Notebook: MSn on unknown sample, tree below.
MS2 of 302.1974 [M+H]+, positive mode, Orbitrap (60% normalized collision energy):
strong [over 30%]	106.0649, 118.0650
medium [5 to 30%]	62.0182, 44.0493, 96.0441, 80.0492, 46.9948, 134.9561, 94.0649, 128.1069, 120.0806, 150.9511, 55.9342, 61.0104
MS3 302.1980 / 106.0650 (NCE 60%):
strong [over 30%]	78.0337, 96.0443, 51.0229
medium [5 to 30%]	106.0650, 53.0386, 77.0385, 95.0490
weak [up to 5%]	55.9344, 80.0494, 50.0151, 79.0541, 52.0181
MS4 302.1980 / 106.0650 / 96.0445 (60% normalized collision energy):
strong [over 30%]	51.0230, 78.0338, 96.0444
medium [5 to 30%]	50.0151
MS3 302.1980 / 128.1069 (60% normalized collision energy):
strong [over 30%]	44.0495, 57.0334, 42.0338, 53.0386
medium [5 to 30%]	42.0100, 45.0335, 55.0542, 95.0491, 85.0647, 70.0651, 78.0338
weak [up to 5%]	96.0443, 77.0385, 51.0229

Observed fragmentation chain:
C16H24N5O+, minus C9H16N4O gives C7H8N+
C16H24N5O+, minus C9H10N4 gives C7H14NO+
- Predicted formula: C16H23N5O
- Putative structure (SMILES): COC1CCN(Cc2cn(CCc3ccccn3)nn2)CC1
